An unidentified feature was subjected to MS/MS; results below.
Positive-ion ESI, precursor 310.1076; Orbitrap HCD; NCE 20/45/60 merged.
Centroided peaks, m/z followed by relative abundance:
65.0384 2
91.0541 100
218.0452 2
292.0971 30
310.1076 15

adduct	[M+H]+
formula	C18H15NO4
groups	carboxylic acid; aniline nitrogen; benzene ring
name	7ACC2
smiles	CN(Cc1ccccc1)c1ccc2cc(C(=O)O)c(=O)oc2c1
